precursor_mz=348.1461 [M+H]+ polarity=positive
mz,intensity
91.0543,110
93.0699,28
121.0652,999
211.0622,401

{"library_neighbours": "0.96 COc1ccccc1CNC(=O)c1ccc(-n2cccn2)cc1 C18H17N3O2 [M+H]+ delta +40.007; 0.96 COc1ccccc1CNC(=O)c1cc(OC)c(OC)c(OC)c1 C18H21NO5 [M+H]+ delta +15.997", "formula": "C19H17N5O2", "fragments": "211.0622 C11H7N4O+; 121.0652 C8H9O+; 91.0543 C7H7+", "rdbe": "14", "smiles": "COc1ccccc1CNC(=O)c1ccc(-n2ncc(C#N)c2N)cc1", "name": "4-(5-amino-4-cyano-1H-pyrazol-1-yl)-N-[(2-methoxyphenyl)methyl]benzamide", "instrument": "Bruker timsTOF Pro 2", "collision_energy": "20 eV", "ccs": "192.7"}
